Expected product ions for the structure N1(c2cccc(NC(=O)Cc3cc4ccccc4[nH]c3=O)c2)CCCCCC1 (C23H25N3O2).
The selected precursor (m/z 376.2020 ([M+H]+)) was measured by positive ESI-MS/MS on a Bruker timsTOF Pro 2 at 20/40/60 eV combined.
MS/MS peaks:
158.061 100 C10H8NO+
191.155 66 C12H19N2+
186.055 37 C11H8NO2+
130.066 27 C9H8N+
376.203 8 C23H26N3O2+
121.077 3 C7H9N2+
103.055 3 C8H7+
128.050 2 C9H6N+
115.055 2 C9H7+
